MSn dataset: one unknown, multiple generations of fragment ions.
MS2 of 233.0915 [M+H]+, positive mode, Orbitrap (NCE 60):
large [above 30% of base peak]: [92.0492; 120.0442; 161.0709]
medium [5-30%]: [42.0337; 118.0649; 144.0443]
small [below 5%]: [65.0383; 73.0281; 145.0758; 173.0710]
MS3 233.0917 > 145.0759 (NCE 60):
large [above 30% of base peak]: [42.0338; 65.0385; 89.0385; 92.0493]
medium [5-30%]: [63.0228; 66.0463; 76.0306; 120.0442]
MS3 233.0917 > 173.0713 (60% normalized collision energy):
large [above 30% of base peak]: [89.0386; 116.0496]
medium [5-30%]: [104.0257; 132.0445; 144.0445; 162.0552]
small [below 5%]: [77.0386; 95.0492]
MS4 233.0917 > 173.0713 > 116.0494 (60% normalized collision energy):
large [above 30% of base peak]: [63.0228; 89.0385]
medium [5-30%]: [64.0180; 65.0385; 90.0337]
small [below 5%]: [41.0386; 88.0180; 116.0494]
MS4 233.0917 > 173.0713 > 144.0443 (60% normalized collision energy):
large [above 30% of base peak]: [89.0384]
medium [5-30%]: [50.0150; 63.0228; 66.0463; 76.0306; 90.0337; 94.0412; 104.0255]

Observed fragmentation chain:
C12H13N2O3+ -(C3H4O3)-> C9H9N2+
C12H13N2O3+ -(C2H4O2)-> C10H9N2O+ -(C2H3NO)-> C8H6N+
C12H13N2O3+ -(C2H4O2)-> C10H9N2O+ -(CH3N)-> C9H6NO+
Which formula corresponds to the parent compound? C12H12N2O3. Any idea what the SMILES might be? c12ccccc1c(=O)n(CCC(=O)O)c(C)n2. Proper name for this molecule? 3-(2-METHYL-4-OXO-4H-QUINAZOLIN-3-YL)-PROPIONIC ACID.
